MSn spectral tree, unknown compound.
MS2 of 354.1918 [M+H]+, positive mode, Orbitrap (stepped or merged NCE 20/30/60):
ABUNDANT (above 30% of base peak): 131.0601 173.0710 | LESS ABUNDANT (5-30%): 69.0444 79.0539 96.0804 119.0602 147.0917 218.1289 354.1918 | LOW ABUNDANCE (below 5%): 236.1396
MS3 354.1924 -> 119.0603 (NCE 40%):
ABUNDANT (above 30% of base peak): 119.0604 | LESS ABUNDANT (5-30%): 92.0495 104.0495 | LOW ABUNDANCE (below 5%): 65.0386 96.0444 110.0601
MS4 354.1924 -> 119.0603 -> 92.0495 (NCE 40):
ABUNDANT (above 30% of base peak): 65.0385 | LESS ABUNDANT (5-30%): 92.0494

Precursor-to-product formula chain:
C19H24N5O2+ -(C12H17N3O2)-> C7H7N2+ -(CHN)-> C6H6N+
- Suggest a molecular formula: C19H23N5O2
- Can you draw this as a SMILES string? O=C(CCn1ccc2cccnc21)NC1CC(Cn2cccn2)CC1O
